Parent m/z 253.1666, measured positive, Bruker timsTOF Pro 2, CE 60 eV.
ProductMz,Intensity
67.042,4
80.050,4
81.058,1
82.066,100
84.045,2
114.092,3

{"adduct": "[M+H]+", "neutral_mass": "252.1586", "formula": "C12H20N4O2", "smiles": "CCn1cc(NC(=O)C2CC(OC)CN2C)cn1"}
